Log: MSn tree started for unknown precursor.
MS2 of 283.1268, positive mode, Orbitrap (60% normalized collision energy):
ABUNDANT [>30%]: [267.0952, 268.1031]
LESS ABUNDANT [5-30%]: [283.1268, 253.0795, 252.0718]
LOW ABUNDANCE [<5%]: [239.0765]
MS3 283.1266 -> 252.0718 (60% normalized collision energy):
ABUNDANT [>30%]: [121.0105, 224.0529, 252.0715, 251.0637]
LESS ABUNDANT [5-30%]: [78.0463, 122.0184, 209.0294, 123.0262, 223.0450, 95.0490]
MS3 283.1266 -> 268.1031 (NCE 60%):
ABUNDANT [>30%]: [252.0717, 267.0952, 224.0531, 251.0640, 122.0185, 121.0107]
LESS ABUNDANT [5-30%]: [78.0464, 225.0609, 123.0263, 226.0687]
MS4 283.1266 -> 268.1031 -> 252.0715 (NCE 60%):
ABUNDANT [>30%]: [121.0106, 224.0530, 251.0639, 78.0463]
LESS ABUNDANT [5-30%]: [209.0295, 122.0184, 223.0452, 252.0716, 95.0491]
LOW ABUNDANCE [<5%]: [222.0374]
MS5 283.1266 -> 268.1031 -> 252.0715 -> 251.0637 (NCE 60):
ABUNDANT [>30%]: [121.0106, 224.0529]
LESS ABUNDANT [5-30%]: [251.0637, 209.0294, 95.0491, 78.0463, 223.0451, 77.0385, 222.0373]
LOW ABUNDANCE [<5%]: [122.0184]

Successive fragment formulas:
C17H19N2S+ -(C2H7)-> C15H12N2S+
C17H19N2S+ -(CH3)-> C16H16N2S+ -(CH4)-> C15H12N2S+ -(H)-> C15H11N2S+
{"adduct": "[M]+", "formula": "C17H19N2S+", "smiles": "Cc1ccc2c(c1)sc(-c1ccc(N(C)C)cc1)[n+]2C"}
